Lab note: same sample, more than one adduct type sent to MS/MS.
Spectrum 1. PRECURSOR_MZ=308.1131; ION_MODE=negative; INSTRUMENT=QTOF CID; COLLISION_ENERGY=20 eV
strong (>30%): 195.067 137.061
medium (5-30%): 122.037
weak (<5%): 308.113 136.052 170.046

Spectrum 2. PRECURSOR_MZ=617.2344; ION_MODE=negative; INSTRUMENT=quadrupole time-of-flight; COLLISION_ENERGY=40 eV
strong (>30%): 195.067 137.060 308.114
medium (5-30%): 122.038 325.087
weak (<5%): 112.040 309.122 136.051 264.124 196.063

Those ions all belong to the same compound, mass 309.1204 from 308.1131 as [M-H]-, 309.1208 from 617.2344 as [2M-H]-.
{"formula": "C15H19NO6", "fragments": "from the [M-H]- precursor, 137.061 C8H9O2-, 122.037 C7H6O2-", "smiles": "COc1cc(C)ccc1OCC(=O)N1CCOCC1C(=O)O"}
